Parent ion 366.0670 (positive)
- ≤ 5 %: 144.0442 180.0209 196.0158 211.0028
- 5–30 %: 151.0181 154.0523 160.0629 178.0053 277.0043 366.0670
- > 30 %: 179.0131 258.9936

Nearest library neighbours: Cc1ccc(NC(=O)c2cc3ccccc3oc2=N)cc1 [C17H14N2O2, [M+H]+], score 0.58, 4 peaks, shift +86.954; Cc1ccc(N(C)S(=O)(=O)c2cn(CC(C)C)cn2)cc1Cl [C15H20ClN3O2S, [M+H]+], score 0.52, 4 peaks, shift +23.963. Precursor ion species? [M+H]+. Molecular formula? C16H16ClN3O3S. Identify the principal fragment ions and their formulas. 258.9936 C9H8ClN2O3S+, 178.0053 C9H5ClNO+, 144.0442 C9H6NO+. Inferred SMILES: Cc1ccccc1N1C(=O)c2cc(S(N)(=O)=O)c(Cl)cc2NC1C. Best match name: BIDD:GT0410. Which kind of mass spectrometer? Orbitrap ID-X. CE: stepped or merged NCE 20/30/60.
